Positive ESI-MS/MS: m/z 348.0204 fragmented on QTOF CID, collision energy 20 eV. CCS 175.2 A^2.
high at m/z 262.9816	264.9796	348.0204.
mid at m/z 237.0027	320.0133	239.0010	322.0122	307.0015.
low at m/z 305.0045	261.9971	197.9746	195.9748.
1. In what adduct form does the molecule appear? [M+H]+
2. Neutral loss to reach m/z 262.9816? CH3N5
3. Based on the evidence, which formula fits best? C12H10BrN7O
4. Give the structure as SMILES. Cc1c(C(=O)Nc2nnn[nH]2)cnn1-c1cccc(Br)c1
